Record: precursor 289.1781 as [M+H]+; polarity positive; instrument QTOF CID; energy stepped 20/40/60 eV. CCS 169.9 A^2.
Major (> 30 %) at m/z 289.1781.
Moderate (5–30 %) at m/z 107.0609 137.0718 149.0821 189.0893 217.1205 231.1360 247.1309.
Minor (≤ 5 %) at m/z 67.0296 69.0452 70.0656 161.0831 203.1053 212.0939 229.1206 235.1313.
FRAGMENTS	247.1309 C11H15N6O+, 235.1313 C10H15N6O+, 231.1360 C11H15N6+, 229.1206 C11H13N6+, 217.1205 C10H13N6+, 189.0893 C8H9N6+, 149.0821 C7H9N4+, 69.0452 C3H5N2+
FORMULA	C14H20N6O
RDBE	8
SMILES	CC1CCN(c2cc(-n3cccn3)nc(N)n2)CC(C)O1
